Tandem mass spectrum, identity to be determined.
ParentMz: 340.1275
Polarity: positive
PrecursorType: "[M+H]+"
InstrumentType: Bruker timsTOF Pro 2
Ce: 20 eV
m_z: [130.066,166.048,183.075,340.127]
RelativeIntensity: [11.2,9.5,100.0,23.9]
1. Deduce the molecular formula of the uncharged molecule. C16H16F3N3O2
2. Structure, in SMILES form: N#Cc1ccc(CCC(=O)N2CC(C(N)=O)C(C(F)(F)F)C2)cc1
